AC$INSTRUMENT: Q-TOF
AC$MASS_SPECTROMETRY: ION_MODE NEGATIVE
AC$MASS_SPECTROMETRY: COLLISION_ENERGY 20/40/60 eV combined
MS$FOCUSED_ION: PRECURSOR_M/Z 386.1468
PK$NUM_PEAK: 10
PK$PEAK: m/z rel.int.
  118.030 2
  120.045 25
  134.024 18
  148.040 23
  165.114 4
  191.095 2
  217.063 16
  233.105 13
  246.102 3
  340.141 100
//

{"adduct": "[M+HCOO]-", "formula": "C17H19N5O3", "smiles": "CC(C)c1nnc2n1CCN(C(=O)Cn1c(=O)oc3ccccc31)C2"}
